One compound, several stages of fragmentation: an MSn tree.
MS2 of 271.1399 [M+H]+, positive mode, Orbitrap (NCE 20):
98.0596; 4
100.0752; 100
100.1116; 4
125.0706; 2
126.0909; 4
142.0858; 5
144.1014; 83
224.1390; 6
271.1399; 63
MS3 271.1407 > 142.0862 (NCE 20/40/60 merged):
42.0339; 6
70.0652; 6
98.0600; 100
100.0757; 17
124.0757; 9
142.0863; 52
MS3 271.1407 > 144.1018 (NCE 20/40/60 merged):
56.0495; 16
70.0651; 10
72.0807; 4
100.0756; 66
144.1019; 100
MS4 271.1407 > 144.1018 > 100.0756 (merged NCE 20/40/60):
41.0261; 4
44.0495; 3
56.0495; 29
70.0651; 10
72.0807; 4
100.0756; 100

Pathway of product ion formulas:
C11H19N4O4+ -(C4H7N3O2)-> C7H12NO2+
C11H19N4O4+ -(C4H5N3O2)-> C7H14NO2+ -(C2H4O)-> C5H10NO+
1. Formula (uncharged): C11H18N4O4
2. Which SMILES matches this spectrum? Cc1ncc([N+](=O)[O-])n1CC(O)CN1CCOCC1
3. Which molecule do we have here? Morinidazole (R enantiomer)
